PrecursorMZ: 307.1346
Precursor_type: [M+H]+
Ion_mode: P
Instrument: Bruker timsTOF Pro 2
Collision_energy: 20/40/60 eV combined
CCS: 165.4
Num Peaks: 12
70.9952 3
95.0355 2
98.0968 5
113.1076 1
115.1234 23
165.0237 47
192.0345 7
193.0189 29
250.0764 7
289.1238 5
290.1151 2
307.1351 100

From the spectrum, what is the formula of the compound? C13H18N6OS. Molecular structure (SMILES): CC1CN(C(=O)Cc2csc(-c3nnc[nH]3)n2)CC(C)N1. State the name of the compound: 1-(3,5-dimethylpiperazin-1-yl)-2-[2-(4H-1,2,4-triazol-3-yl)-1,3-thiazol-4-yl]ethan-1-one.
